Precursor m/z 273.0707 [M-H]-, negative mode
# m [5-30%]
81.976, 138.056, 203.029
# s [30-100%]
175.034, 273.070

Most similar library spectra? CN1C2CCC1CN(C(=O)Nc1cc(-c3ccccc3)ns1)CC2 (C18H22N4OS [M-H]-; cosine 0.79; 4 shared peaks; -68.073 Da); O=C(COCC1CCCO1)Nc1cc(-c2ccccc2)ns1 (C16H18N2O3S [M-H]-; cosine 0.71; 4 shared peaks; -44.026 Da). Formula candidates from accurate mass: C22H10 (-1.0 ppm), C14H14N2O2S (+1.4 ppm), C9H14F4N2OS (+6.1 ppm), C10H20ClFO3S (-9.5 ppm), C7H14F3N4O2P (-9.7 ppm); 40 CHNOPSFCl formulas within 10 ppm. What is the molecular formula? C14H14N2O2S. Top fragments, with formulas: 203.029 C10H7N2OS-, 175.034 C9H7N2S-, 81.976 C3NS-. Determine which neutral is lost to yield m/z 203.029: C4H6O. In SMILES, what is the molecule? s1nc(-c2ccccc2)cc1NC(=O)C1CCCO1. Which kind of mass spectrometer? Bruker timsTOF Pro 2. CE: 40 eV. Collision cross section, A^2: 166.0.
